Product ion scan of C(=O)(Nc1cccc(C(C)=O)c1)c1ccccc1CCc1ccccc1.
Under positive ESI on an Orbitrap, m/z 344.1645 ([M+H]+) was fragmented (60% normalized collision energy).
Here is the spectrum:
           m/z    intensidade     atribuição
============================================
       91.0537              9          C7H7+
      103.0537            100          C8H7+
      105.0694              5          C8H9+
      131.0486             21         C9H7O+
      191.0849              3        C15H11+
      194.0721              2       C14H10O+
